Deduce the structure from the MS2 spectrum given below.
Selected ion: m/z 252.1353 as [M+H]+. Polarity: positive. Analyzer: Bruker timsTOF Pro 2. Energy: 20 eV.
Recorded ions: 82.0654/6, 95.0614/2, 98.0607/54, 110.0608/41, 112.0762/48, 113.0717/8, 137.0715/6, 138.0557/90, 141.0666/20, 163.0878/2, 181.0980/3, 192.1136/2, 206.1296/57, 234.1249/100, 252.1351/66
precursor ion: C12H18N3O3+
neutral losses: H2O (water) to 234.1249
formula: C12H17N3O3
smiles: CCc1nc(C)c(C(=O)NC2CCN(C)C2=O)o1
